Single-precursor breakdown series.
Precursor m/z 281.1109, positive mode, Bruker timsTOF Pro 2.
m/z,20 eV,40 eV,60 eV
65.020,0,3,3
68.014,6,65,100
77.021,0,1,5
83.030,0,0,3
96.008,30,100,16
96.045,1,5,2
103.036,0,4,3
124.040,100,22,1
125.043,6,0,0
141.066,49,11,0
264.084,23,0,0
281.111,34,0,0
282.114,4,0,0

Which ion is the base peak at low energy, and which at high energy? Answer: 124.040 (C6H6NO2+) and 68.014 (C3H2NO+), respectively.
Question: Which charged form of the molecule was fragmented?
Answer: [M+H]+
Question: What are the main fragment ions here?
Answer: 264.084 C11H13F3NO3+, 141.066 C6H9N2O2+, 124.040 C6H6NO2+, 96.008 C4H2NO2+, 68.014 C3H2NO+
Question: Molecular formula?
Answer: C11H15F3N2O3
Question: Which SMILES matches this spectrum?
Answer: CCc1nocc1C(=O)NC(C)(C)C(O)C(F)(F)F
